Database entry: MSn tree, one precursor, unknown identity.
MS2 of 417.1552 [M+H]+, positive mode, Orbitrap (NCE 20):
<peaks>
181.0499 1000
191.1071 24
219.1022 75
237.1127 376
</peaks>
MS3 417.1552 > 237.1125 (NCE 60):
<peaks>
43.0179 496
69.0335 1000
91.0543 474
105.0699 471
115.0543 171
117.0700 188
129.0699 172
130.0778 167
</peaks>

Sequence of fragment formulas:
C22H25O8+ -(C9H8O4)-> C13H17O4+
Formula	C22H24O8
Class	Organoheterocyclic compounds / Azaphilones
Smiles	CC=CC1=CC2=C(CO1)C(=O)C(C)(O)C(OC(=O)c1c(O)cc(OC)c(O)c1C)C2
